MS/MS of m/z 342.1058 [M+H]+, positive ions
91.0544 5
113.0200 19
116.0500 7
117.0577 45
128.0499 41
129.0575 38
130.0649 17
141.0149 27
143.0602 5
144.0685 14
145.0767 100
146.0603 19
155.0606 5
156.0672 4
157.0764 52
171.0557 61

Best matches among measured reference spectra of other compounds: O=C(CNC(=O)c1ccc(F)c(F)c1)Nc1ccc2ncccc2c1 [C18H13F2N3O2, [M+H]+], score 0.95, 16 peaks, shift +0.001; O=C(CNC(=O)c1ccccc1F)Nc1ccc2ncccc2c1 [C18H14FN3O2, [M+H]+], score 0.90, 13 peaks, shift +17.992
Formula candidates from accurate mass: C21H15N3S (-0.4 ppm), C15H14F3N3O3 (-0.6 ppm), C18H13F2N3O2 (+2.8 ppm), C10H17F6N3OS (-3.3 ppm); 81 CHNOPSFCl formulas within 10 ppm
State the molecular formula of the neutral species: C18H13F2N3O2
Fragment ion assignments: 171.0557 C10H7N2O+; 157.0764 C10H9N2+; 144.0685 C9H8N2+; 141.0149 C7H3F2O+; 130.0649 C9H8N+; 129.0575 C9H7N+; 128.0499 C9H6N+; 113.0200 C6H3F2+
Which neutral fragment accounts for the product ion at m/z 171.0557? C8H7F2NO
Suggested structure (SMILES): O=C(CNC(=O)c1cc(F)cc(F)c1)Nc1ccc2ncccc2c1
Instrument: Bruker timsTOF Pro 2
Which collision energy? 60 eV
CCS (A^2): 185.8
